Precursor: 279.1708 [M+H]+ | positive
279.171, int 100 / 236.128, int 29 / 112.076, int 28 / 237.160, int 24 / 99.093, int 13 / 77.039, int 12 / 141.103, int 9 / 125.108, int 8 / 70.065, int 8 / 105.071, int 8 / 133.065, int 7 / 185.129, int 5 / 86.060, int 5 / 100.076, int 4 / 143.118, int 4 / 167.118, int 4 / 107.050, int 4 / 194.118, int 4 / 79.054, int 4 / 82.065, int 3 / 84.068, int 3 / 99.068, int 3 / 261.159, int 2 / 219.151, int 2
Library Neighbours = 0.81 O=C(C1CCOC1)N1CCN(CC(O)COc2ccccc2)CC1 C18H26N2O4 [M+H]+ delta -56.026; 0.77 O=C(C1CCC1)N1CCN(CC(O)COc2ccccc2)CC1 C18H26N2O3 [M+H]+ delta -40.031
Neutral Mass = 278.1630
Candidate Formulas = C15H22N2O3 (+1.7 ppm), C10H23ClN6O (+4.8 ppm), C14H27ClO3 (-4.8 ppm), C15H22F4 (-8.1 ppm); 12 CHNOPSFCl formulas within 10 ppm
Formula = C15H22N2O3
Neutral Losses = C2H2O (ketene) to 237.160
Diagnostic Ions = 77.039 = phenyl
Smiles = CC(=O)N1CCN(CC(O)COc2ccccc2)CC1
Name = 1-[4-(2-hydroxy-3-phenoxypropyl)piperazin-1-yl]ethan-1-one
Instrument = Bruker timsTOF Pro 2
Collision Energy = 20/40/60 eV combined
Ccs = 167.4
